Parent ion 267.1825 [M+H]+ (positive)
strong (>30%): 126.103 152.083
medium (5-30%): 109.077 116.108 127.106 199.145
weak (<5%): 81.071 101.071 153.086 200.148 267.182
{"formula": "C13H22N4O2", "precursor_ion": "C13H23N4O2+", "fragments": "199.145 C10H19N2O2+; 152.083 C7H10N3O+; 126.103 C6H12N3+", "name": "1-(4-hydroxycyclohexyl)-3-[1-(1H-pyrazol-1-yl)propan-2-yl]urea", "smiles": "N(C(=O)NC(C)Cn1cccn1)C1CCC(O)CC1", "instrument": "Bruker timsTOF Pro 2", "collision_energy": "20 eV", "ccs": "167.8"}
